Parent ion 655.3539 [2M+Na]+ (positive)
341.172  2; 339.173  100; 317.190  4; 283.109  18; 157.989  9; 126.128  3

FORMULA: C15H28N2O3S
FRAGMENTS: 157.989 C3H5NNaO3S+, 126.128 C8H16N+
SMILES: CC(C)(C)S(=O)(=O)CCNC(=O)N1CCC2CCCCC21
INSTRUMENT: Bruker timsTOF Pro 2
COLLISION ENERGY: stepped 20/40/60 eV
CCS: 249.7
